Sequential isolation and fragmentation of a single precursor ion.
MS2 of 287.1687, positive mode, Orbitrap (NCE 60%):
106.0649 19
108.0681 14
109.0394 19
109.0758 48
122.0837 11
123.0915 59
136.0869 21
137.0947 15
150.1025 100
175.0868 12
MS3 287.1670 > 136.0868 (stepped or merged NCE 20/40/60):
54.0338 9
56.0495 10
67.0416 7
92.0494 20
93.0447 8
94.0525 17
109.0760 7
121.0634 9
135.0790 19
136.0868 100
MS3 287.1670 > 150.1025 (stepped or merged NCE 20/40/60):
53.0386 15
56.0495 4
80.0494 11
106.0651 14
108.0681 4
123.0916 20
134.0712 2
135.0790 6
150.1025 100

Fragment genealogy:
C13H21F2N4O+ -(C6H11F2NO)-> C7H10N3+
C13H21F2N4O+ -(C5H9F2NO)-> C8H12N3+
Which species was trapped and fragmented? [M+H]+. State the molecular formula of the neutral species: C13H20F2N4O. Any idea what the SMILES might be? CCc1cc(N2CCN(CC(F)(F)CO)CC2)ncn1.
